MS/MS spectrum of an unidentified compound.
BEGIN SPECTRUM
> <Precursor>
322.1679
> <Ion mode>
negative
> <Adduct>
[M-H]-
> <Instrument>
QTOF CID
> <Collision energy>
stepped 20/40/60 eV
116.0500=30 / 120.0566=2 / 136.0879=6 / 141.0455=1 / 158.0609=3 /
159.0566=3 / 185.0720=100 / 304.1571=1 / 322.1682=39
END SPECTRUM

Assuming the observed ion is [M-H]-, M is 322.1679 + 1.0073 = 323.1752 Da.
The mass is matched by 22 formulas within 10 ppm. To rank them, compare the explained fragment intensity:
C18H21N5O +1.8 ppm, 100%
C15H22FN5O2 -1.8 ppm, 100%
C16H26N3O2P -3.4 ppm, 100%
C15H25N5OS -8.7 ppm, 100%
Result: C18H21N5O (+1.8 ppm, RDBE 11). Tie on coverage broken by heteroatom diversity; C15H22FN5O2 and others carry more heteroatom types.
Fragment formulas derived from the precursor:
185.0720 C11H9N2O-, loss of C7H11N3
159.0566 C9H7N2O-, loss of C9H13N3
136.0879 C7H10N3-, loss of C11H10N2O
116.0500 C8H6N-, loss of C10H14N4O
We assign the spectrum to 7-[8-methyl-3-(propan-2-yl)-5H,6H,7H,8H-[1,2,4]triazolo[4,3-a]pyrazine-7-carbonyl]-1H-indole, formula C18H21N5O, SMILES CC(C)c1nnc2n1CCN(C(=O)c1cccc3cc[nH]c13)C2C.
Exact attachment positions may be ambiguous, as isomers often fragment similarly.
